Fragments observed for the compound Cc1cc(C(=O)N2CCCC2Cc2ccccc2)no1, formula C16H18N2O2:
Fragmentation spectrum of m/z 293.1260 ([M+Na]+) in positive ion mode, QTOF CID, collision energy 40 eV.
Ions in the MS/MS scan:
MAJOR, above 30% of base peak: [91.0542 [C7H7+]	188.1073 [C12H14NO+]	117.0701 [C9H9+]	170.0964 [C12H12N+]]
MODERATE, 5-30%: [143.0851 [C11H11+]	160.1125 [C11H14N+]	70.0649 [C4H8N+]]
